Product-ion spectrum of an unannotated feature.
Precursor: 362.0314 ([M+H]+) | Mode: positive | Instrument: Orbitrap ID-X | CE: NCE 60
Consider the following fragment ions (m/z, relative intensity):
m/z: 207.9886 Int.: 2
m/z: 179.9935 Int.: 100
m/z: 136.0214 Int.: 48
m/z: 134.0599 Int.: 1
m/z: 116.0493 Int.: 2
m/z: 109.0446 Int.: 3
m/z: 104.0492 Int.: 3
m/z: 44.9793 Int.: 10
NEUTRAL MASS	361.0243
PRECURSOR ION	C17H13FNO3S2+
DIAGNOSTIC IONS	109.0446 = fluorobenzyl
FORMULA	C17H12FNO3S2
SMILES	O=C(CSc1nc2ccccc2s1)OCC(=O)c1ccc(F)cc1
